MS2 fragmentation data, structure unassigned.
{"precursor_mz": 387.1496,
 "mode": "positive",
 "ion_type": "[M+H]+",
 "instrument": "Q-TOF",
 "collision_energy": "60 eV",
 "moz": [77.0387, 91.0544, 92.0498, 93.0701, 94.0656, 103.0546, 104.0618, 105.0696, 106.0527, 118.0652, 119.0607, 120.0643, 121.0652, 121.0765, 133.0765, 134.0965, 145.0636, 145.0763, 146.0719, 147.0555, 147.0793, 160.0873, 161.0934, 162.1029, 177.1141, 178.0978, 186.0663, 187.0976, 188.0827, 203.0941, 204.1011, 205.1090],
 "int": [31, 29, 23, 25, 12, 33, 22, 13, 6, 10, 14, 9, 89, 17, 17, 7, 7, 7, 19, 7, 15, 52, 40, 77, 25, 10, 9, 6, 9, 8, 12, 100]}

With [M+H]+ as the ion type, we get M = 387.1496 - 1.0073 = 386.1423.
Within 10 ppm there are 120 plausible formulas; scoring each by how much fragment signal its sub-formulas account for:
C16H23FN4O4S -0.2 ppm, 100%
C19H20ClFN6 +0.3 ppm, 94%
C14H17F3N8O2 -0.9 ppm, 95%
C15H21F2N6O2P -2.2 ppm, 95%
C19H22N4O3S +2.8 ppm, 100%
Fragment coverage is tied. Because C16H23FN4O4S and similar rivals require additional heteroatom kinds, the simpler C19H22N4O3S is chosen (+2.8 ppm; RDBE 11).
Going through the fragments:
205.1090 C10H13N4O+, loss of C9H10O2S
177.1141 C9H13N4+, loss of C10H10O3S
162.1029 C9H12N3+, loss of C10H11NO3S
160.0873 C9H10N3+, loss of C10H13NO3S
146.0719 C8H8N3+, loss of C11H15NO3S
104.0618 C8H8+, loss of C11H15N4O3S
103.0546 C8H7+, loss of C11H16N4O3S
91.0544 C7H7+, loss of C12H16N4O3S; benzyl/tropylium
77.0387 C6H5+, loss of C13H18N4O3S; phenyl
Substructure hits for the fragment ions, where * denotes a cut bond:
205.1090 *NC(=O)c1cc(C)nc2c1c(C)nn2C
162.1029 *c1cc(C)nc2c1c(C)nn2C
160.0873 *c1cc(C)nc2c1c(C)nn2C
104.0618 *c1ccc(C(*)C)cc1
What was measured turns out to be Cc1cc(C(=O)NC(C)c2ccc(S(C)(=O)=O)cc2)c2c(C)nn(C)c2n1, i.e. C19H22N4O3S.
